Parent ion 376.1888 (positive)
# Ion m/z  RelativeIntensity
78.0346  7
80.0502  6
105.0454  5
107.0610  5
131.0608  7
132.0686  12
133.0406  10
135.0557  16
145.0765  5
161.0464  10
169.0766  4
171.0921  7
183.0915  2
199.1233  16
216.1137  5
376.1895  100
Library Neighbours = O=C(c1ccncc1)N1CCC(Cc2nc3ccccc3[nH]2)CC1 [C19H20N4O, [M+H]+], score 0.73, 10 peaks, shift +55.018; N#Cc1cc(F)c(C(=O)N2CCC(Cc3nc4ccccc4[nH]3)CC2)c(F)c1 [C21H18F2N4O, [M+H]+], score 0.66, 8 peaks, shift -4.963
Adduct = [M+H]+
Neutral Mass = 375.1808
Formula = C20H21N7O
Smiles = Cn1nnc2c(C(=O)N3CCC(Cc4nc5ccccc5[nH]4)CC3)ccnc21
Instrument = Bruker timsTOF Pro 2
Collision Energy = stepped 20/40/60 eV
Ccs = 188.1
